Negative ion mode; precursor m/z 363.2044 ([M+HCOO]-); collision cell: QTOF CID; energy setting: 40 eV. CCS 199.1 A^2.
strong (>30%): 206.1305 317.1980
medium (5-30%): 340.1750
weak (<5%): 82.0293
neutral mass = 318.2056
formula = C17H26N4O2
fragments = 317.1980 C17H25N4O2-, 206.1305 C11H16N3O-, 82.0293 C4H4NO-
name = 3-cyclohexyl-N-(1-ethyl-5-oxopyrrolidin-3-yl)-1-methyl-1H-pyrazole-4-carboxamide
smiles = CCN1CC(NC(=O)c2cn(C)nc2C2CCCCC2)CC1=O
